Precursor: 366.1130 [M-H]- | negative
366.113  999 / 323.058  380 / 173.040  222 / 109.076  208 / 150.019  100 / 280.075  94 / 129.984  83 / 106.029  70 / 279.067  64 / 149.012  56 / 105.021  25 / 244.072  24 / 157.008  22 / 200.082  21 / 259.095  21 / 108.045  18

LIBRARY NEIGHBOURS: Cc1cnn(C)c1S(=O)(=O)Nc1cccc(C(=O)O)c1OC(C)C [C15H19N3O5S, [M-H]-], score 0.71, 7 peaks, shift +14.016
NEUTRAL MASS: 367.1202
CANDIDATE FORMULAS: C16H21N3O5S (+0.2 ppm), C14H23FNO7P (+1.8 ppm), C16H24ClF2NO2S (+5.0 ppm), C11H25ClF2N3O4P (-9.9 ppm); 100 CHNOPSFCl formulas within 10 ppm
FORMULA: C16H21N3O5S
FRAGMENTS: 323.058 C13H13N3O5S-, 280.075 C12H14N3O3S-, 150.019 C7H4NO3-, 149.012 C7H3NO3-, 129.984 C3H2N2O2S-, 109.076 C6H9N2-, 106.029 C6H4NO-
NAME: 3-[1-(propan-2-yl)-1H-pyrazole-4-sulfonamido]-4-(propan-2-yloxy)benzoic acid
SMILES: CC(C)Oc1ccc(C(=O)O)cc1NS(=O)(=O)c1cnn(C(C)C)c1
INSTRUMENT: Bruker timsTOF Pro 2
COLLISION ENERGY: 20/40/60 eV combined
CCS: 196.1
